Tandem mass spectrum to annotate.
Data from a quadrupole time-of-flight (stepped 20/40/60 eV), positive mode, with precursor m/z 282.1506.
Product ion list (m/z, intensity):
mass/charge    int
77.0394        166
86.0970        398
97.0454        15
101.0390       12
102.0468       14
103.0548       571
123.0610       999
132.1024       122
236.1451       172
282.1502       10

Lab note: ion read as [M+H]+, so M = 282.1506 - 1.0073 = 281.1433 Da.
Got 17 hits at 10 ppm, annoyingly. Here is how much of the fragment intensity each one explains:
C12H21F2NO4 -1.9 ppm, 76%
C15H20FNO3 +2.1 ppm, 100%
C18H19NO2 +6.2 ppm, 59%
C13H17F2N5 -6.7 ppm, 95%
C8H17F2N7O2 +7.6 ppm, 76%
Annotation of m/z 132.1024 as C6H14NO2+ requires C15H20FNO3; C13H17F2N5 cannot supply it.
The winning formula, C15H20FNO3, shows a +2.1 ppm deviation and RDBE 6.
Breaking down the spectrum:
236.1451 C14H19FNO+, loss of formic acid (or H2O + CO) (CH2O2)
132.1024 C6H14NO2+, loss of C9H7FO
123.0610 C8H8F+, loss of C7H13NO3
103.0548 C8H7+, loss of C7H14FNO3
86.0970 C5H12N+, loss of C10H9FO3; leucine/isoleucine immonium
Hence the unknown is CCC(C)C(NC(=O)C(C)c1ccccc1F)C(=O)O, corresponding to C15H20FNO3.
